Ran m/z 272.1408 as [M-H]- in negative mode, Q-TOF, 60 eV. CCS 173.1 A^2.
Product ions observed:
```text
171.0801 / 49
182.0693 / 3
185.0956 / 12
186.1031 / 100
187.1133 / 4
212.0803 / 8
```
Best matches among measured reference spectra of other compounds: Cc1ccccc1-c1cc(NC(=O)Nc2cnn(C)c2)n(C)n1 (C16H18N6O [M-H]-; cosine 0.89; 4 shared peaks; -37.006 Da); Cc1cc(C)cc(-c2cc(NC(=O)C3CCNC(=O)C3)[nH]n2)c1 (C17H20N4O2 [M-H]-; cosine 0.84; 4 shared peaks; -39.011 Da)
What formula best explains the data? C15H19N3O2
2D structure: CCOCC(=O)Nc1cc(-c2cccc(C)c2C)n[nH]1
